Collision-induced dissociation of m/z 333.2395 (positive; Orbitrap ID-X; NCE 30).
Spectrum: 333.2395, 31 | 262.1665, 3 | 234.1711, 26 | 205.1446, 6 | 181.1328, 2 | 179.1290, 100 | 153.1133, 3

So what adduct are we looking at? [M+H]+
Molecular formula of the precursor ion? C17H29N6O+
Give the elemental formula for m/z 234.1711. C12H20N5+
For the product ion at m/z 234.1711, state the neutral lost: C5H9NO
Best-fit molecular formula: C17H28N6O
Which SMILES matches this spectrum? CCNc1cc(C)nc(N2CCN(CC(=O)N3CCCC3)CC2)n1
